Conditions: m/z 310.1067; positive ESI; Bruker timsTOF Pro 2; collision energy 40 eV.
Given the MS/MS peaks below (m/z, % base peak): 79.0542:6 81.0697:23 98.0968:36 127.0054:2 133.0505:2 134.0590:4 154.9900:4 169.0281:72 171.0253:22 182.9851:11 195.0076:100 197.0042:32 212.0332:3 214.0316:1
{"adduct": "[M+H]+", "candidate_formulas": "C13H16ClN5O2 (+0.6 ppm), C10H17ClFN5O3 (-3.1 ppm), C14H11N7O2 (+6.5 ppm), C19H11N5 (-6.5 ppm); 48 CHNOPSFCl formulas within 10 ppm", "formula": "C13H16ClN5O2", "precursor_ion": "C13H17ClN5O2+", "fragments": "212.0332 C7H7ClN5O+, 195.0076 C7H4ClN4O+, 98.0968 C6H12N+, 81.0697 C6H9+, 79.0542 C6H7+", "rdbe": "8", "smiles": "O=C(Nc1nc2ccc(Cl)cn2n1)NC1CCCCC1O"}
